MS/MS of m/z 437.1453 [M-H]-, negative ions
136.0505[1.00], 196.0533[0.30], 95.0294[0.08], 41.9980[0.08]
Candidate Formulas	C23H23FN4O2S (0.0 ppm), C22H30O5S2 (-2.0 ppm), C15H31ClO12 (+5.0 ppm); 118 CHNOPSFCl formulas within 5 ppm
Formula	C23H23FN4O2S
Precursor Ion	C23H22FN4O2S-
Class	Benzenoids > Benzene and substituted derivatives > Benzoic acids and derivatives
Smiles	CC(NC(=O)c1ccc(Oc2nccnc2N2CCSCC2)cc1)c1ccc(F)cc1
Instrument	Orbitrap ID-X
Collision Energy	NCE 60%
